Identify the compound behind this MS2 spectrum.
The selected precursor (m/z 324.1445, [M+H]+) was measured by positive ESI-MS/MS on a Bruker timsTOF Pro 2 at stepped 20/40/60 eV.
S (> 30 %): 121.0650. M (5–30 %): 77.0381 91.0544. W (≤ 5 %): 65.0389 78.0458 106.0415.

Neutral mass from [M+H]+: 324.1445 - 1.0073 = 323.1372 Da.
Got 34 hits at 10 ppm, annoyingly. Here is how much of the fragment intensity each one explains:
C12H18ClN9 -0.5 ppm, 100%
C16H21NO6 +1.0 ppm, 100%
C17H17N5O2 -3.1 ppm, 100%
C15H16F3N5 +4.5 ppm, 100%
C12H17N7O4 +9.4 ppm, 100%
In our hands C16H21NO6 and C12H18ClN9 covered the product ions equally; we went with C16H21NO6 (+1.0 ppm, RDBE 7).
Explaining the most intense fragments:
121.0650 C8H9O+, loss of C8H13NO5
106.0415 C7H6O+, loss of C9H16NO5
91.0544 C7H7+, loss of C9H15NO6; benzyl/tropylium
78.0458 C6H6+, loss of C10H16NO6
77.0381 C6H5+, loss of C10H17NO6; phenyl
Which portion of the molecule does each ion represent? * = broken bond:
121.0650 *Cc1cccc(OC)c1
106.0415 *c1cccc(OC)c1
91.0544 *Cc1cccc(*)c1
78.0458 *c1cccc(*)c1
Annotated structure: 4-{2-[(3-methoxyphenyl)methoxy]propanoyl}morpholine-3-carboxylic acid (C16H21NO6), COc1cccc(COC(C)C(=O)N2CCOCC2C(=O)O)c1
